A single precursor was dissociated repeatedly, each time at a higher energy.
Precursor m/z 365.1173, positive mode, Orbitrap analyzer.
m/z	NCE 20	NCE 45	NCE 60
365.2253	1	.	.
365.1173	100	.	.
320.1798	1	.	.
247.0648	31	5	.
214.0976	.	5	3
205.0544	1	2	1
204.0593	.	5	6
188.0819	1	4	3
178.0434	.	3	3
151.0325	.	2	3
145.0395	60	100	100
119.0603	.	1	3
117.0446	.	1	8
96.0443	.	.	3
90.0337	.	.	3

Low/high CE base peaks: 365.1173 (C18H17N6OS+) / 145.0395 (C8H5N2O+).
adduct: [M+H]+
formula: C18H16N6OS
smiles: O=C(c1cnc2ccccn12)N1CCN(c2ncnc3ccsc23)CC1
